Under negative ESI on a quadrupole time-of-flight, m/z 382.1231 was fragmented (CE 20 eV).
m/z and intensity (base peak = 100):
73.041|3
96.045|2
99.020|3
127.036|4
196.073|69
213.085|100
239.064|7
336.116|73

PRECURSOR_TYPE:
[M+HCOO]-
What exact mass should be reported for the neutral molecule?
337.1238
Which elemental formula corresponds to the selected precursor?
C17H18F2N3O5-
What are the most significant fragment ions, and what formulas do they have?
336.116 C16H16F2N3O3-; 239.064 C11H9F2N2O2-; 213.085 C10H11F2N2O-; 196.073 C8H10N3O3-; 127.036 C7H5F2-
m/z 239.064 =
C11H9F2N2O2-
Which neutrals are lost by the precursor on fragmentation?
CH2O2 (formic acid from the adduct) to 336.116
What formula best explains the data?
C16H17F2N3O3
Sum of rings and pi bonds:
9
Substructures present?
amide; urea; benzene ring; furan; aryl fluoride
Q: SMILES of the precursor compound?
O=C(CNC(=O)NCc1ccco1)NCCc1cc(F)cc(F)c1
Structure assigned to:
N-[2-(3,5-difluorophenyl)ethyl]-2-({[(furan-2-yl)methyl]carbamoyl}amino)acetamide
